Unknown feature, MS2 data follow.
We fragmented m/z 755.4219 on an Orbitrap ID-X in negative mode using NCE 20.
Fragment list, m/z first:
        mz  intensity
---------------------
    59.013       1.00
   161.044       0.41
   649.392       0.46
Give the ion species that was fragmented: [M+HCOO]-. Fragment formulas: 59.013 C2H3O2-. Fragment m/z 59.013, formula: C2H3O2-. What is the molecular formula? C38H62O12. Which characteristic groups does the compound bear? ester; ketone; alcohol; glycoside; steroid-type tetracycle. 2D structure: CC(=O)OC1CC2(C)C3CC=C4C(CC(OC5OC(CO)C(O)C(O)C5O)C(O)C4(C)C)C3(C)CCC2(C)C1C(C)(O)C(=O)CCC(C)(C)O.
